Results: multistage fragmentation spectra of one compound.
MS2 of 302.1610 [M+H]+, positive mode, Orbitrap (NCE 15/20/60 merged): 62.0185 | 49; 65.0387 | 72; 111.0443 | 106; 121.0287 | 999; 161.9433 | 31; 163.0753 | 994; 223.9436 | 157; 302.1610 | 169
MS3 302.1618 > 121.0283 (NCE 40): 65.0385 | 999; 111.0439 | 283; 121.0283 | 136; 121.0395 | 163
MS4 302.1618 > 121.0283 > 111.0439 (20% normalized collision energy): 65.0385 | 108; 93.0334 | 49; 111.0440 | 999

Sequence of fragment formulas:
C15H20N5O2+ -(C8H15N5)-> C7H5O2+
- Candidate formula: C15H19N5O2
- Structure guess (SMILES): c1cc(OC(C)C)ccc1C(=O)N1CCC(c2nn[nH]n2)C1
